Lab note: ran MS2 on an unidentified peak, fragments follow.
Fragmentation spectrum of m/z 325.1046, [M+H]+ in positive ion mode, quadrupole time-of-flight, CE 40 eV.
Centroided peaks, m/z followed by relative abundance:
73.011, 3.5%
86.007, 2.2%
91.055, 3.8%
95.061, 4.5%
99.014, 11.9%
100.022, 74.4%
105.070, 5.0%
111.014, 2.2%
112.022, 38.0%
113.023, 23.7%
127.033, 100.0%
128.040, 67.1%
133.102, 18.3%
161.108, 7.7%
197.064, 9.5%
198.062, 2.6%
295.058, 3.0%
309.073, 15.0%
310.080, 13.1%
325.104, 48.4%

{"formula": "C15H20N2O2S2", "smiles": "Cc1ncsc1CNS(=O)(=O)c1ccc(C(C)(C)C)cc1", "name": "4-tert-butyl-N-[(4-methyl-1,3-thiazol-5-yl)methyl]benzene-1-sulfonamide"}
